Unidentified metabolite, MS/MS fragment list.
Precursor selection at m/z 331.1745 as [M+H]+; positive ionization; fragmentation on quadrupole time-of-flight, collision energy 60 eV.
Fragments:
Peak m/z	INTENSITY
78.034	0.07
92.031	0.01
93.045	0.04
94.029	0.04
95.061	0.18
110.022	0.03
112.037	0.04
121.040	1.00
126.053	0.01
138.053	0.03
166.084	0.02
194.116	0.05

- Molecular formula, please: C15H21F3N4O
- Write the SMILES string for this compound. O=C(NCCC1CCN(CC(F)(F)F)CC1)Nc1cccnc1
